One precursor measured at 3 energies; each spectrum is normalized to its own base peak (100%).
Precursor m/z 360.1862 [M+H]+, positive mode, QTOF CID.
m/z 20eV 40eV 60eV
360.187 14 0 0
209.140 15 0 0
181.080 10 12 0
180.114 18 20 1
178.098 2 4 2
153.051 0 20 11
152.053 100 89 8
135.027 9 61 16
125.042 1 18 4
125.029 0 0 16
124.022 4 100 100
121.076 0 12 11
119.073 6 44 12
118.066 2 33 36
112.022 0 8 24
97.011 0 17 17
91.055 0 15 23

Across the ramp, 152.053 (C8H10NS+) is the base peak at the low end and 124.022 (C6H6NS+) at the high end.
Fragments	209.140 C10H17N4O+, 181.080 C9H13N2S+, 180.114 C9H14N3O+, 152.053 C8H10NS+, 135.027 C8H7S+, 124.022 C6H6NS+, 121.076 C7H9N2+, 119.073 C8H9N+
Formula	C18H25N5OS
Smiles	CN1C(=O)CC(CNCc2cnc(C3CCC3)s2)C1c1cnn(C)c1
